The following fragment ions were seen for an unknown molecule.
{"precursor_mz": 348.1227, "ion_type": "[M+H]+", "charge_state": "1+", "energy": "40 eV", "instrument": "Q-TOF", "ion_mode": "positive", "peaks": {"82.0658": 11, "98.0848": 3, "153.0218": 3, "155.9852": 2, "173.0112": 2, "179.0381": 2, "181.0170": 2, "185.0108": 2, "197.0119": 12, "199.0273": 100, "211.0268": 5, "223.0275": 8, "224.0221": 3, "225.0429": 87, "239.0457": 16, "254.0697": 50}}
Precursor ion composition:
C16H19ClN5O2+
Which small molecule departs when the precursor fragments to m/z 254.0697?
C5H6N2
Give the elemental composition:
C16H18ClN5O2
Degree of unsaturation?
10
Functional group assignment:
carboxylic acid; tertiary amine; aniline nitrogen; pyridine; piperazine; aryl chloride
Which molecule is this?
5-chloro-6-{4-[2-(pyrazin-2-yl)ethyl]piperazin-1-yl}pyridine-3-carboxylic acid
Which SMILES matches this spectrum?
O=C(O)c1cnc(N2CCN(CCc3cnccn3)CC2)c(Cl)c1
